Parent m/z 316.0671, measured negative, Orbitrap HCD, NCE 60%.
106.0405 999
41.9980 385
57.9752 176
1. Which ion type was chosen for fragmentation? [M-H]-
2. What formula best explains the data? C14H12FN5OS
3. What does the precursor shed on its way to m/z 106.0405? C9H7FN2OS
4. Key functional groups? thioether; benzene ring; pyrimidine; aryl fluoride
5. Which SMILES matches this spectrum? S(Cc1nnc(-c2ccc(F)cc2)o1)c1nc(C)cc(N)n1
